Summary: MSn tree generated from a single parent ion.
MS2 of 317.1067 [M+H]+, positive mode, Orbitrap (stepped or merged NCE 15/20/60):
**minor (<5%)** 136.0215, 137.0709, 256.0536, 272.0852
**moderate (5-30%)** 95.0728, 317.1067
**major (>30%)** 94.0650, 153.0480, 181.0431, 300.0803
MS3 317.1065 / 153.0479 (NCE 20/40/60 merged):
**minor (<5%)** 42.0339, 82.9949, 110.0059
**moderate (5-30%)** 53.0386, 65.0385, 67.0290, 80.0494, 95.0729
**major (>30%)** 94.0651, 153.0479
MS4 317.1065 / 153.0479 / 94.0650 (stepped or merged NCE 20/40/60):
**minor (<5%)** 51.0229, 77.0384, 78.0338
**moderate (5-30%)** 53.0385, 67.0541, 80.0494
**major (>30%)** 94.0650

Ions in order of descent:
C15H17N4O2S+, minus C8H8N2O2 gives C7H9N2S+, minus CHNS gives C6H8N+
FORMULA	C15H16N4O2S
NAME	N-(3-cyano-4,5-dimethyl-2-furyl)-2-[(4,6-dimethyl-2-pyrimidinyl)sulfanyl]acetamide
SMILES	Cc1cc(C)nc(SCC(=O)Nc2oc(C)c(C)c2C#N)n1
